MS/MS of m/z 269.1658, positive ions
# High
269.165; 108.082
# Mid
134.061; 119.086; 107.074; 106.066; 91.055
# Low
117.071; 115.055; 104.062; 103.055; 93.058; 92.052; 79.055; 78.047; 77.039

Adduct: [M+H]+
Neutral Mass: 268.1576
Formula: C17H20N2O
Fragments: 134.061 C8H8NO+, 119.086 C9H11+, 108.082 C7H10N+
Diagnostic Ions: 91.055 = benzyl/tropylium, 77.039 = phenyl
Groups: amide; benzene ring; pyridine
Smiles: CCc1ccc(CNC(=O)Cc2ccncc2C)cc1
Instrument: Bruker timsTOF Pro 2
Collision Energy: 20/40/60 eV combined
Ccs: 175.5
